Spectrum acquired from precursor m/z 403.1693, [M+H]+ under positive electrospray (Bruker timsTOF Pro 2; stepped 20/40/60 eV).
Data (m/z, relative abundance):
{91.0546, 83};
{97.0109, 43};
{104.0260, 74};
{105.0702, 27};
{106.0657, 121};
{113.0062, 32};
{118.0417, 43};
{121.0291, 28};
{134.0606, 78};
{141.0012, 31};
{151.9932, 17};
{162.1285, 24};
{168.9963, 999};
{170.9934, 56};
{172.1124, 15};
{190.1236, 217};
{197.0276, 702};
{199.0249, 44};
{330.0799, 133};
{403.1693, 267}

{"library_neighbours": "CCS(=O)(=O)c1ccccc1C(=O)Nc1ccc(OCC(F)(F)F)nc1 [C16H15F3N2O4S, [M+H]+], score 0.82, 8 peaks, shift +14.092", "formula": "C21H26N2O4S", "diagnostic_ions": "91.0546 = benzyl/tropylium", "rdbe": "10", "smiles": "CCC(C)NC(=O)c1ccc(CNC(=O)c2ccccc2S(=O)(=O)CC)cc1"}
